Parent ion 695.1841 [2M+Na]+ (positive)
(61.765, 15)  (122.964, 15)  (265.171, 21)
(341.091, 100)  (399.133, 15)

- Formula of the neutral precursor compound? C16H20N2O2S2
- Which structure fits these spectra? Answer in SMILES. Cc1ccc(C)c(S(=O)(=O)NC2(c3nccs3)CCCC2)c1
- MS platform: Bruker timsTOF Pro 2
- Collision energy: 60 eV
- Collision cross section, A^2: 235.1
